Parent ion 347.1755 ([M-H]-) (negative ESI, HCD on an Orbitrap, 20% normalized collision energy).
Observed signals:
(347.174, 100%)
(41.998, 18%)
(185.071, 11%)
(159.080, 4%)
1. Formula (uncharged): C22H24N2O2
2. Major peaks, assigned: 185.071 C11H9N2O-, 159.080 C11H11O-, 41.998 CNO-
3. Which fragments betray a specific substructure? 41.998 = cyanate
4. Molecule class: Indoles
5. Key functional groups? amide; benzene ring; indole
6. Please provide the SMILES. C(=O)(NCCc1c[nH]c2ccccc12)C1(c2ccccc2)CCOCC1
